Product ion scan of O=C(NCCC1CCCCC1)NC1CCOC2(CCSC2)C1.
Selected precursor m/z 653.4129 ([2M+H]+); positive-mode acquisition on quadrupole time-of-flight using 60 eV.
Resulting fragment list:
```
174.095 = 493
171.150 = 999
157.070 = 214
139.059 = 70
128.145 = 90
127.058 = 161
74.061 = 89
```
